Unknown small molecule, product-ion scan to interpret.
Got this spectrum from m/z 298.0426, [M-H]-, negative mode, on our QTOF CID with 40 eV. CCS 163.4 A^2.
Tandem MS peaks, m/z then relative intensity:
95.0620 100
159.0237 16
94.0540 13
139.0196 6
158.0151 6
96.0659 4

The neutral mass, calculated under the [M-H]- assumption, is 298.0426 + 1.0073 = 299.0499 Da.
Formula: C12H14ClN3O2S, +1.2 ppm, RDBE 7 (one of 54 candidates at 10 ppm).
Interpreting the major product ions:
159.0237 C5H7N2O2S-, loss of C7H6ClN
95.0620 C5H7N2-, loss of C7H6ClNO2S
94.0540 C5H6N2-, loss of C7H7ClNO2S
What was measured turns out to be Cc1n[nH]c(C)c1S(=O)(=O)Nc1cccc(Cl)c1C, i.e. C12H14ClN3O2S.
